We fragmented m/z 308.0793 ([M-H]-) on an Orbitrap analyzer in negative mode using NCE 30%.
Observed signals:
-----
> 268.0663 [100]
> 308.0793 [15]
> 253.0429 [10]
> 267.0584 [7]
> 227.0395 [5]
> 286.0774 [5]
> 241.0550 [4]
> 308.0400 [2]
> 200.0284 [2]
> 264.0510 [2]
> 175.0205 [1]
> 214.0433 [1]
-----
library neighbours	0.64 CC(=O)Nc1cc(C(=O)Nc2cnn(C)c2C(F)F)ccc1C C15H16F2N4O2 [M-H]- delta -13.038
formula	C13H13F2N5S
fragments	268.0663 C13H10N5S-; 253.0429 C12H7N5S-; 241.0550 C12H9N4S-; 227.0395 C11H7N4S-
smiles	CCc1cc2c(Nc3cnn(C)c3C(F)F)ncnc2s1
